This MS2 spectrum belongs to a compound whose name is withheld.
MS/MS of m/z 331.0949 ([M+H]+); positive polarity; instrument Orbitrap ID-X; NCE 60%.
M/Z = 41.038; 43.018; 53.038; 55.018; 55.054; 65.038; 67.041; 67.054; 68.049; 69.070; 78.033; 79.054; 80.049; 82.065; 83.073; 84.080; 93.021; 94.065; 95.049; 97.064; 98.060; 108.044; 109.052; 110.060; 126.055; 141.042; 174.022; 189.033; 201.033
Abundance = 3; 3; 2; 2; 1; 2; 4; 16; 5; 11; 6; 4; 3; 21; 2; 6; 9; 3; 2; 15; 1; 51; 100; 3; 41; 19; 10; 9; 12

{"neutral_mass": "330.0886", "precursor_ion": "C13H19N2O6S+", "fragments": "141.042 C6H7NO3+; 126.055 C6H8NO2+; 109.052 C6H7NO+; 108.044 C6H6NO+; 82.065 C5H8N+", "formula": "C13H18N2O6S", "rdbe": "6", "groups": "carboxylic acid; methoxy; sulfonamide; pyridine", "smiles": "C(=O)(O)C1(CNS(=O)(=O)c2cncc(OC)c2)CCOCC1"}
